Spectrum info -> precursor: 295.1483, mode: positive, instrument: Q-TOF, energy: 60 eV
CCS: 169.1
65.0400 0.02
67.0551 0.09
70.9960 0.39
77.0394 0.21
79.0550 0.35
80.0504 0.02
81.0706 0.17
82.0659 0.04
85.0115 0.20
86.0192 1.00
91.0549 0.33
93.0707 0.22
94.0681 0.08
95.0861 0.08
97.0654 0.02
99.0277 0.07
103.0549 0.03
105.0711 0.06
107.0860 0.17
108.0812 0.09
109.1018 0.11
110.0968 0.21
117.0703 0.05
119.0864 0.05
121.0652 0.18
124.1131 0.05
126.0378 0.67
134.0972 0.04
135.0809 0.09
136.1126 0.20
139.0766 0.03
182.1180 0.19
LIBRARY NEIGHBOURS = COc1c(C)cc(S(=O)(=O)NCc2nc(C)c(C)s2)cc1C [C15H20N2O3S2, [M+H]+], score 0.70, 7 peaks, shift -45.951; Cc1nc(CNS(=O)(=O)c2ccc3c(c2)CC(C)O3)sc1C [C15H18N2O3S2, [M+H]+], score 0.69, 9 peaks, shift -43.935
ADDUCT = [M+H]+
CANDIDATE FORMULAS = C8H22N8S2 (+0.5 ppm), C13H16F2N6 (+1.9 ppm), C15H22N2O2S (+2.8 ppm), C13H27O3PS (-2.8 ppm), C14H27ClO2S (-3.4 ppm); 24 CHNOPSFCl formulas within 10 ppm
FORMULA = C15H22N2O2S
FRAGMENTS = 126.0378 C6H8NS+, 110.0968 C7H12N+, 93.0707 C7H9+, 91.0549 C7H7+, 79.0550 C6H7+
SMILES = OC(=O)C1CN(Cc2nc(C)c(C)s2)CC12CCCC2
